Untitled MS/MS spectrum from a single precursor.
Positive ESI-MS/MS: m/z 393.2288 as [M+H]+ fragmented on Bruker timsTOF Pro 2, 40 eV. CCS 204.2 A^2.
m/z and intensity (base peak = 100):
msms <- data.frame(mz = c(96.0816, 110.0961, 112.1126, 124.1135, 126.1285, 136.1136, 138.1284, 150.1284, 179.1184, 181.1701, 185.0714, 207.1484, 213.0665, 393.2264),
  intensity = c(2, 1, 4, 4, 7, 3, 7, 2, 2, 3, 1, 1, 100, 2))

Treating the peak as [M+H]+ leaves a neutral of 393.2288 - 1.0073 = 392.2215 Da.
Got 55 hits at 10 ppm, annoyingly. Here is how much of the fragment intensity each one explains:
C23H28N4O2 +0.8 ppm, 100%
C16H28N10S -1.0 ppm, 100%
C18H29ClN8 +2.9 ppm, 100%
Product-ion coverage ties C23H28N4O2 with C16H28N10S; formula assigned as C23H28N4O2 (+0.8 ppm, RDBE 12).
Fragment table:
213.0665 C12H9N2O2+, loss of C11H20N2
138.1284 C9H16N+, loss of C14H13N3O2
126.1285 C8H16N+, loss of C15H13N3O2
124.1135 C8H14N+, loss of C15H15N3O2
112.1126 C7H14N+, loss of C16H15N3O2
Result: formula C23H28N4O2, SMILES O=C(Nc1ccnc(Oc2ccccc2)c1)N1CCC2C(CCCN2C2CC2)C1
